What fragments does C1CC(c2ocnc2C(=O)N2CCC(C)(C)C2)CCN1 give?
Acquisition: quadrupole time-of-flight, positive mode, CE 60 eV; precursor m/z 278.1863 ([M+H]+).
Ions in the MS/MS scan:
[106.0656:100];[77.0395:40];
[134.0603:27];[117.0577:26];
[79.0548:26];[116.0502:21];
[107.0495:18];[132.0681:17];
[80.0513:16];[131.0606:16];
[96.0081:13];[78.0343:12]
CCS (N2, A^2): 166.9
